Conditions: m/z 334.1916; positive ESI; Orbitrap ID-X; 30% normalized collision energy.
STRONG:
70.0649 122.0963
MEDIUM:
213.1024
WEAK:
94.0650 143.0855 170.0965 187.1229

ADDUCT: [M+H]+
NEUTRAL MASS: 333.1841
CANDIDATE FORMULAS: C13H25ClFN7 (-0.2 ppm), C21H23N3O (+0.6 ppm), C13H24F5N3O (+1.1 ppm), C18H24FN3O2 (-2.8 ppm), C9H26F2N7O2P (-3.1 ppm); 14 CHNOPSFCl formulas within 5 ppm
FORMULA: C21H23N3O
FRAGMENTS: 213.1024 C13H13N2O+; 187.1229 C12H15N2+; 170.0965 C12H12N+; 122.0963 C8H12N+; 70.0649 C4H8N+
SMILES: c1cc(CC)ccc1NC(=O)N1CCCC1C(C#N)c1ccccc1
